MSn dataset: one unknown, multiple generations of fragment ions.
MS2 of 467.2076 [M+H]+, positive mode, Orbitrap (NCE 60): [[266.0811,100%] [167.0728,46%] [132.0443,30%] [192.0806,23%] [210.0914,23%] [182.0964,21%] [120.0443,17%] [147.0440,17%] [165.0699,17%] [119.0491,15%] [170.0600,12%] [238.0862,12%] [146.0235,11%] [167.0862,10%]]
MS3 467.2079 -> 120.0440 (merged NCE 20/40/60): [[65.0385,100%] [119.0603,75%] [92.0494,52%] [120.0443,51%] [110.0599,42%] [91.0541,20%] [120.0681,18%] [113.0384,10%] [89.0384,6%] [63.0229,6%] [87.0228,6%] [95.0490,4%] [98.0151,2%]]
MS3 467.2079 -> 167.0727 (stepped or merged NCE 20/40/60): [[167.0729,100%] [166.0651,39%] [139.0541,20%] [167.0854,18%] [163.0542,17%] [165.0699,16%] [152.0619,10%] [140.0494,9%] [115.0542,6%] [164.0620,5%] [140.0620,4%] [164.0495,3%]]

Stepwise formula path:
C28H27N4O3+ -(C21H21N3O2)-> C7H6NO+
C28H27N4O3+ -(C16H18N3O3)-> C12H9N+
formula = C28H26N4O3
smiles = O=C(Nc1cccc(C(=O)N2CCC(c3c[nH]c4ncccc34)CC2)c1)C1Cc2ccccc2O1
